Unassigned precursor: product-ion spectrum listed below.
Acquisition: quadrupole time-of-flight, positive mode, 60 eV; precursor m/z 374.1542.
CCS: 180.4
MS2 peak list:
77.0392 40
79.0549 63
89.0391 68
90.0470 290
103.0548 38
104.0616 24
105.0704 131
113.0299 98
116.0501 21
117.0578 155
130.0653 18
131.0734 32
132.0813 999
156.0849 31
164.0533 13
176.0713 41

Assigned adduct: [M+H]+. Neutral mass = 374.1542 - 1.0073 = 373.1469 Da.
Taking C19H23N3O3S from the 84 candidates at 10 ppm (+2.4 ppm error, RDBE 10).
Peak-by-peak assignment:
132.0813 C9H10N+, loss of C10H14N2O3S
117.0578 C8H7N+, loss of C11H17N2O3S
113.0299 C5H7NS+, loss of C14H17N2O3
90.0470 C7H6+, loss of C12H18N3O3S
89.0391 C7H5+, loss of C12H19N3O3S
Substructures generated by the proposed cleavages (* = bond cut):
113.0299 *Cc1nc(C)sc1*
90.0470 *Cc1ccc(*)cc1
89.0391 *Cc1ccc(*)cc1
Note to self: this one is Cc1nc(CC(C)C)c(C(=O)NCc2ccc(N3CCOC3=O)cc2)s1, C19H23N3O3S.
